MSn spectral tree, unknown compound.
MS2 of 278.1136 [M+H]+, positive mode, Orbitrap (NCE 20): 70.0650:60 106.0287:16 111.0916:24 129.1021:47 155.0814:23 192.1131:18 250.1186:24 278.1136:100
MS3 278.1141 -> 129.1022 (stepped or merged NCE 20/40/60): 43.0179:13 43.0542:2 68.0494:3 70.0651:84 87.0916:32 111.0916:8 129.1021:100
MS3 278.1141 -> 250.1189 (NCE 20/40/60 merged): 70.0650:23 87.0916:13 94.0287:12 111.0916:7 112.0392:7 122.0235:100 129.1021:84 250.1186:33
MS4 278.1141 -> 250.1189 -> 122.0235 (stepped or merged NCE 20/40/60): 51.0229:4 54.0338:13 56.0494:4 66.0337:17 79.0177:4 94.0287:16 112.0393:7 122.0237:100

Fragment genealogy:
C13H16N3O4+ -(C7H3NO3)-> C6H13N2O+
C13H16N3O4+ -(CO)-> C12H16N3O3+ -(C6H12N2O)-> C6H4NO2+
{"formula": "C13H15N3O4", "smiles": "CC(=O)NC1CCN(C(=O)c2ccc(C(=O)O)nc2)C1"}
